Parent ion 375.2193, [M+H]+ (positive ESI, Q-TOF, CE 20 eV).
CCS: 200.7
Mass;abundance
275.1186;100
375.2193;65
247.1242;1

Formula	C23H26N4O
Fragments	275.1186 C18H15N2O+
Rdbe	13
Smiles	Cc1ccc(-c2nn(-c3ccccc3)cc2C(=O)N(C)C2CCNC2)c(C)c1
